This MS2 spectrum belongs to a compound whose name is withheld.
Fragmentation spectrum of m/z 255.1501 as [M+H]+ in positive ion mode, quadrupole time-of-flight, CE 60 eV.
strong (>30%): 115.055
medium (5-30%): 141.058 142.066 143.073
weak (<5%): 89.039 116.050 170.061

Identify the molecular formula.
C16H18N2O
SMILES:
c12ccccc1c(C)c(C(=O)NC(C)C1CC1)cn2
